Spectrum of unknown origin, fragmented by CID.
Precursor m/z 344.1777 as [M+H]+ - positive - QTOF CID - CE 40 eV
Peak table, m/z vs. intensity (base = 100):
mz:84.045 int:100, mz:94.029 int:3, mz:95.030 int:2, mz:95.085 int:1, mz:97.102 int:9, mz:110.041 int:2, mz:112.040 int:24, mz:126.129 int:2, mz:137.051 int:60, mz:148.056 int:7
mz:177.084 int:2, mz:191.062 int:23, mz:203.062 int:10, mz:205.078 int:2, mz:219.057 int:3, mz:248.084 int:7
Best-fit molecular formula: C19H22FN3O2. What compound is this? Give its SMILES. O=C1CC(c2nc(-c3ccc(F)cc3)no2)CN1C1CCCCCC1. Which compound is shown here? 1-cycloheptyl-4-[3-(4-fluorophenyl)-1,2,4-oxadiazol-5-yl]pyrrolidin-2-one.
